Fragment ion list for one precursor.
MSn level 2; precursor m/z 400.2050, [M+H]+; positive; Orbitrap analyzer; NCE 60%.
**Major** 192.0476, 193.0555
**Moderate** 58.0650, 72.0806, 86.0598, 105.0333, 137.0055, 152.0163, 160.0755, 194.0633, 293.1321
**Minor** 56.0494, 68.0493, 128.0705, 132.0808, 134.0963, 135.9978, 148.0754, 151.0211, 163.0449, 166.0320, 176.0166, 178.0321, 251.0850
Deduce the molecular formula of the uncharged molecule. C22H29N3O2S
Proposed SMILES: CC(C)NC(=O)CSc1ccccc1C(=O)N(C)CCN(C)c1ccccc1
